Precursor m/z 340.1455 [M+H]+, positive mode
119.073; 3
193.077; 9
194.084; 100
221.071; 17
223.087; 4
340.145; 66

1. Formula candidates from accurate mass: C12H23F5NO2P (-1.3 ppm), C22H17N3O (+3.1 ppm), C16H19F2N3O3 (-3.6 ppm), C12H23FN3O5P (+6.7 ppm), C11H23ClFN7S (-7.7 ppm); 48 CHNOPSFCl formulas within 10 ppm
2. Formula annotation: C22H17N3O
3. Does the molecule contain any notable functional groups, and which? amide, benzene ring, imidazole
4. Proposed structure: O=C(c1ccc(-n2cnc3ccccc32)cc1)N1CCc2ccccc21
5. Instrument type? Bruker timsTOF Pro 2
6. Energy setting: 40 eV
7. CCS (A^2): 190.8
